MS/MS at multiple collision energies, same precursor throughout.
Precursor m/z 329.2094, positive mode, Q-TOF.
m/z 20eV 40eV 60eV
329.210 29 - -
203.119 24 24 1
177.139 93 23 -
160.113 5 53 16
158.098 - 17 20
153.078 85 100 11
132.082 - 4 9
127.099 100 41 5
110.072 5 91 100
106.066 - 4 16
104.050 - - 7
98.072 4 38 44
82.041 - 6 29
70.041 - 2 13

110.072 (C5H8N3+) becomes the base peak at high energy, while 127.099 (C5H11N4+) holds that role at low energy.
What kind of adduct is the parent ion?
[M+H]+
Main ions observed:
203.119 C12H15N2O+, 177.139 C11H17N2+, 160.113 C11H14N+, 158.098 C11H12N+, 153.078 C6H9N4O+, 127.099 C5H11N4+, 110.072 C5H8N3+, 106.066 C7H8N+
Which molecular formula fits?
C17H24N6O
Structure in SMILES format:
n1(CC)cnnc1CNC(=O)NCC1CCN(c2ccccc2)C1
